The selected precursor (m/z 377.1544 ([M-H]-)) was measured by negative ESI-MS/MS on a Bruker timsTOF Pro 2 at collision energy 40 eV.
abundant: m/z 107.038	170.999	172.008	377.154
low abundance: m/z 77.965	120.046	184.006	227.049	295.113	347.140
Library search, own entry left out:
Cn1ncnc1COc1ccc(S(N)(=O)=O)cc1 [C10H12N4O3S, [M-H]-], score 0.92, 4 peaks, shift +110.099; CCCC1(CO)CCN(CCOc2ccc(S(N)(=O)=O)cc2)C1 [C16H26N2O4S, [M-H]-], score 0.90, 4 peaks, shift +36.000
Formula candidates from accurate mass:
C19H26N2O4S (+0.9 ppm), C12H21ClF2N10 (+2.5 ppm), C14H26F4N2O3S (+4.4 ppm), C19H29ClF2OS (+5.6 ppm); 96 CHNOPSFCl formulas within 10 ppm
Write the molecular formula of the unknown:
C19H26N2O4S
For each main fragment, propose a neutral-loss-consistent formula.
172.008 C6H6NO3S-, 170.999 C6H5NO3S-, 107.038 C6H5NO-
Propose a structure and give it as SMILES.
Cc1ccc(C2CCCCCN2CCOc2ccc(S(N)(=O)=O)cc2)o1
